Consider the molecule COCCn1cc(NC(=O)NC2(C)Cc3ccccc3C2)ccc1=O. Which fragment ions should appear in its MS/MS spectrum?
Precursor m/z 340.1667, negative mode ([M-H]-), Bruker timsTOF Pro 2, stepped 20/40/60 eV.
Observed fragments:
210.0882	3
167.0824	61
109.0408	5
108.0328	100
Collision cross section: 192.9
